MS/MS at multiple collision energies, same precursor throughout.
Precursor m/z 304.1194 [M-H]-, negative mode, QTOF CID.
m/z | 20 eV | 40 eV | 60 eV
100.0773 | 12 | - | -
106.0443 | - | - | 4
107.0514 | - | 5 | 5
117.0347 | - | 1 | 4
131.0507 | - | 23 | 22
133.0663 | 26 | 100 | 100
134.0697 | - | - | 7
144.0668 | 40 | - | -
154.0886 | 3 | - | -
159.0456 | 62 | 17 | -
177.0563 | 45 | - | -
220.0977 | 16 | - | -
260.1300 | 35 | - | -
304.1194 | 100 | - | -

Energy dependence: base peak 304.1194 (C16H18NO5-) at low CE -> 133.0663 (C9H9O-) at high CE.
Q: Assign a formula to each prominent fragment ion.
260.1300 C15H18NO3-, 220.0977 C12H14NO3-, 177.0563 C10H9O3-, 159.0456 C10H7O2-, 144.0668 C6H10NO3-, 133.0663 C9H9O-, 131.0507 C9H7O-, 100.0773 C5H10NO-
Anyone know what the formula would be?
C16H19NO5
Give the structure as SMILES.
O=C(O)CC1CN(C(=O)C2COc3ccccc3C2)CCO1
